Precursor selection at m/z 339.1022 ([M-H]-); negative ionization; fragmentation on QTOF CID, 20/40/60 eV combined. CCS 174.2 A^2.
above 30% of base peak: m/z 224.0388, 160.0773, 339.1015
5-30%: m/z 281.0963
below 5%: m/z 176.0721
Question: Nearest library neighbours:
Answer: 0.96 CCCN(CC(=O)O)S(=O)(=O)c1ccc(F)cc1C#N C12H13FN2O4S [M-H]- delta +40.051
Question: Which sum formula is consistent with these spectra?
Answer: C15H20N2O5S
Question: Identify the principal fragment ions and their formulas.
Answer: 281.0963 C13H17N2O3S-, 224.0388 C10H10NO3S-, 160.0773 C10H10NO-
Question: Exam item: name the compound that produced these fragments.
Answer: 2-(N-propyl-2-oxo-2,3,4,5-tetrahydro-1H-1-benzazepine-7-sulfonamido)acetic acid
Question: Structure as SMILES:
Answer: CCCN(CC(=O)O)S(=O)(=O)c1ccc2c(c1)CCCC(=O)N2
